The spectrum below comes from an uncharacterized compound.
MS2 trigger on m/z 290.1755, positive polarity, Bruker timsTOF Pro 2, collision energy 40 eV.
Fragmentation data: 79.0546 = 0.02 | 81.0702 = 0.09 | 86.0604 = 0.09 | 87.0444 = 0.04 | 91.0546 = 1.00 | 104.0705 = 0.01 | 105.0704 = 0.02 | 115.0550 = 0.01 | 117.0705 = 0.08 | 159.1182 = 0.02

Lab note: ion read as [M+H]+, so M = 290.1755 - 1.0073 = 289.1682 Da.
With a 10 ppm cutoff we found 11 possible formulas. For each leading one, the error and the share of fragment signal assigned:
C17H23NO3 +1.5 ppm, 100%
C10H20FN7O2 +6.8 ppm, 100%
C15H20FN5 -7.1 ppm, 97%
Candidate C17H23NO3 preferred (+1.5 ppm, RDBE 7); candidates such as C10H20FN7O2 achieve the same coverage only with more heteroatom kinds.
Working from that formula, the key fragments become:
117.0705 C9H9+, loss of C8H15NO3
91.0546 C7H7+, loss of C10H17NO3; benzyl/tropylium
87.0444 C4H7O2+, loss of C13H17NO
86.0604 C4H8NO+, loss of C13H16O2
81.0702 C6H9+, loss of C11H15NO3
Which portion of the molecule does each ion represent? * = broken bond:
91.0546 *C(*)c1ccccc1
87.0444 *CCCC(=O)O
81.0702 *C1CCC(*)CC1
We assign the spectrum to 4-[(4-phenylcyclohexyl)formamido]butanoic acid, formula C17H23NO3, SMILES O=C(O)CCCNC(=O)C1CCC(c2ccccc2)CC1.
